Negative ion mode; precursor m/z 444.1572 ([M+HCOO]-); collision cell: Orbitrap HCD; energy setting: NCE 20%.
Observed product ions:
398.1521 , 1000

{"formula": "C21H22FN3O4", "smiles": "c1cc(C(=O)Nc2cccc(C(=O)NCC3(C(N)=O)CCOCC3)c2)ccc1F"}
